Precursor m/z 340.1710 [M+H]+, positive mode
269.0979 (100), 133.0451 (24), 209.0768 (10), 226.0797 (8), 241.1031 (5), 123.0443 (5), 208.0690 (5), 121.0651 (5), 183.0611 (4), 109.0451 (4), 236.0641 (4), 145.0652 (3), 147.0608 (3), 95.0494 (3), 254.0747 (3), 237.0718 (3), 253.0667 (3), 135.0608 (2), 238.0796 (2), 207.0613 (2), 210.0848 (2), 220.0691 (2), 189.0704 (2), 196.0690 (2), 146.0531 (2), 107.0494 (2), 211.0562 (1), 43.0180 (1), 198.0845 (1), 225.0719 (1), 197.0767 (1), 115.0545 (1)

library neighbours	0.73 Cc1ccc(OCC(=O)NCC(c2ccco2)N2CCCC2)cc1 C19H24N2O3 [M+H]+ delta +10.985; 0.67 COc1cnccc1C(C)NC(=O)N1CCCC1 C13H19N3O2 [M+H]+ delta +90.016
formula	C21H22FNO2
precursor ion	C21H23FNO2+
fragments	269.0979 C17H14FO2+, 241.1031 C16H14FO+, 226.0797 C15H11FO+, 209.0768 C15H10F+, 208.0690 C15H9F+, 133.0451 C9H6F+, 123.0443 C7H7O2+, 121.0651 C8H9O+
smiles	COc1ccc2c(c1)C(c1ccc(F)cc1)=C(CN1CCCC1)CO2
instrument	Orbitrap ID-X
collision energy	NCE 15/20/60 merged
